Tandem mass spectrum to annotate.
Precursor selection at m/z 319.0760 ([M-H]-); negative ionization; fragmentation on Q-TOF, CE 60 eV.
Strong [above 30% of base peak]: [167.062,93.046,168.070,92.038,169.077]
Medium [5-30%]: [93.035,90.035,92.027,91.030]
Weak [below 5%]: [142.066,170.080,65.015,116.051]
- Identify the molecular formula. C15H16N2O4S
- Candidate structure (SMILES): O(CCC)C(=O)c1ccc(S(=O)(=O)Nc2ccncc2)cc1
